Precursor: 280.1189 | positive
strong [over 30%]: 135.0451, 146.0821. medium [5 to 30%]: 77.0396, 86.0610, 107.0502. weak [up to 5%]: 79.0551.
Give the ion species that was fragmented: [M+H]+. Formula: C14H17NO5. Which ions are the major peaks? 146.0821 C6H12NO3+; 135.0451 C8H7O2+; 107.0502 C7H7O+; 86.0610 C4H8NO+; 79.0551 C6H7+; 77.0396 C6H5+. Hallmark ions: 77.0396 = phenyl. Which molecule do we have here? 2-[4-(2-hydroxy-4-methylbenzoyl)morpholin-3-yl]acetic acid. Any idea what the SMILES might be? Cc1ccc(C(=O)N2CCOCC2CC(=O)O)c(O)c1. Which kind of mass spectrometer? Bruker timsTOF Pro 2. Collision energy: stepped 20/40/60 eV. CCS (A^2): 159.9.
